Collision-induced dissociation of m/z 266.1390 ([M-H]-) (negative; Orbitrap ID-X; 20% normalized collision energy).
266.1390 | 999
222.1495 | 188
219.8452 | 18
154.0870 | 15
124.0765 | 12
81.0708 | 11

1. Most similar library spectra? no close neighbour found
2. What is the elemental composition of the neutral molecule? C14H21NO4
3. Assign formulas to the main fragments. 222.1495 C13H20NO2-
4. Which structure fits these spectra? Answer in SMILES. C(=O)(C1CC12CCOCC2)N1CCCC(C(=O)O)C1
